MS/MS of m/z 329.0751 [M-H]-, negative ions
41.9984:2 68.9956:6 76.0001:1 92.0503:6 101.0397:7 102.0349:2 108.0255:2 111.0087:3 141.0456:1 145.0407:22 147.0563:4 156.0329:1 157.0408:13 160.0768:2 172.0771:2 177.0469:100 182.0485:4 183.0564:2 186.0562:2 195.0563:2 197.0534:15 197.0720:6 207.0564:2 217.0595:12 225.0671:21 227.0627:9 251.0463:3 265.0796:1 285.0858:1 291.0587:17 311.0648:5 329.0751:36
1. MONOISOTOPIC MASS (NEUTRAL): 330.0827
2. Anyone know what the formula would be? C14H13F3N2O4
3. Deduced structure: O=C(NCC(F)(F)F)c1ccccc1NC(=O)C1CC1C(=O)O
4. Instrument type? Orbitrap ID-X, MSn scans merged into one pseudo-MS2
5. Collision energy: merged NCE 20/30/40/60
